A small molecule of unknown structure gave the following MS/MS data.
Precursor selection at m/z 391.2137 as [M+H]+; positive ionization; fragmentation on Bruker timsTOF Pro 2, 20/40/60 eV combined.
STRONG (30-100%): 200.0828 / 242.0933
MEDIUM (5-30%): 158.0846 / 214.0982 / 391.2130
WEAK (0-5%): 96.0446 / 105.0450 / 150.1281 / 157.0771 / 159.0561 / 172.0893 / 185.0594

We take [M+H]+, so the intact neutral weighs 391.2137 - 1.0073 = 390.2064 Da.
Note: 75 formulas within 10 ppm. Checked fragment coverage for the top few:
C16H26N10S +0.4 ppm, 100%
C20H27FN4O3 -0.8 ppm, 100%
C21H31N2O3P -2.1 ppm, 100%
C23H26N4O2 +2.2 ppm, 100%
C18H27ClN8 +4.4 ppm, 100%
Fragments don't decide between C23H26N4O2 and C16H26N10S here. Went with C23H26N4O2 (+2.2 ppm, RDBE 13).
Formulas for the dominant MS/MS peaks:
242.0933 C13H12N3O2+, loss of C10H15N
214.0982 C12H12N3O+, loss of C11H15NO
200.0828 C11H10N3O+, loss of C12H17NO
105.0450 C6H5N2+, loss of C17H22N2O2
Cleavage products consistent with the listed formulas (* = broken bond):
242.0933 *C(=O)CCc1c(C)nc(-c2cccnc2)[nH]c1=O
214.0982 *CCc1c(C)nc(-c2cccnc2)[nH]c1=O
200.0828 *Cc1c(C)nc(-c2cccnc2)[nH]c1=O
Assigned: N-methyl-3-[4-methyl-6-oxo-2-(pyridin-3-yl)-1,6-dihydropyrimidin-5-yl]-N-[4-(propan-2-yl)phenyl]propanamide / C23H26N4O2 / Cc1nc(-c2cccnc2)[nH]c(=O)c1CCC(=O)N(C)c1ccc(C(C)C)cc1
